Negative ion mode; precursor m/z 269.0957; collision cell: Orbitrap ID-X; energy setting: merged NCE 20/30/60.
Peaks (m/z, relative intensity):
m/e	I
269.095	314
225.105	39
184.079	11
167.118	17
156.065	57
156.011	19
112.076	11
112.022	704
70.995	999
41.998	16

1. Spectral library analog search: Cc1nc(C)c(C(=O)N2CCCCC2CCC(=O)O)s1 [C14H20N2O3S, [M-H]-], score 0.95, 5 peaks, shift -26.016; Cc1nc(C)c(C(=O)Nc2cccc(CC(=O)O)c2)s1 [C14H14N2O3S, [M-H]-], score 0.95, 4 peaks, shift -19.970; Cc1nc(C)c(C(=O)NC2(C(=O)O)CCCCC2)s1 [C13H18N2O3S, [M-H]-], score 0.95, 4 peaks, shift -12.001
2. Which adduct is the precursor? [M-H]-
3. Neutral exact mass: 270.1038
4. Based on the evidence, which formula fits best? C12H18N2O3S
5. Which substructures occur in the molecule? carboxylic acid, amide, thiazole
6. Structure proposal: CCC(C)C(NC(=O)c1sc(C)nc1C)C(=O)O
